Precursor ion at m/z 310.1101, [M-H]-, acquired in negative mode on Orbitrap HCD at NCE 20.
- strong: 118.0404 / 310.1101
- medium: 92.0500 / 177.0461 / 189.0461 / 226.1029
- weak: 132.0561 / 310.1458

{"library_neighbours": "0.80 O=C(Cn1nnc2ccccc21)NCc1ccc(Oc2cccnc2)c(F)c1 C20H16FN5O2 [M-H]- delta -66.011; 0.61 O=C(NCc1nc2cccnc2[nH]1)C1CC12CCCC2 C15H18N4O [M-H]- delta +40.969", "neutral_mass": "311.1182", "candidate_formulas": "C16H14FN5O (-2.8 ppm), C8H16ClF2N9 (-3.7 ppm), C10H19ClF5N3 (-4.5 ppm), C9H19FN5O4P (+4.8 ppm); 19 CHNOPSFCl formulas within 5 ppm", "formula": "C16H14FN5O", "smiles": "N(NC(=O)Cn1nc2ccccc2n1)=C(C)c1ccc(F)cc1"}
